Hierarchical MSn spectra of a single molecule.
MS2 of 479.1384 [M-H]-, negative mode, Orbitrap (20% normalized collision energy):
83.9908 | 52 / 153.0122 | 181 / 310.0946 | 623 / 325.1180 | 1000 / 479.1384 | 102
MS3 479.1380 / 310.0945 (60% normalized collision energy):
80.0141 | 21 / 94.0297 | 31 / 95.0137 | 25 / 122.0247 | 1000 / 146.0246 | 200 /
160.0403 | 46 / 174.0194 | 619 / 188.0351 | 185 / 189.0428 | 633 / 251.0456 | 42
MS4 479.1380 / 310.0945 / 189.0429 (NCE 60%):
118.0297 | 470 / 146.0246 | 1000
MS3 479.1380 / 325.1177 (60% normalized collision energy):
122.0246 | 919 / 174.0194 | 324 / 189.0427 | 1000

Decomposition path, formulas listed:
C24H23N4O5S-, minus C7H9N2OS gives C17H14N2O4-, minus C7H7NO gives C10H7NO3-
C24H23N4O5S-, minus C6H6N2OS gives C18H17N2O4-
Formula: C24H24N4O5S
Class: Ethers
Smiles: COc1cc(Oc2ccnc3cc(OC)c(OC)cc23)ccc1NC(=O)NC(C)c1nccs1
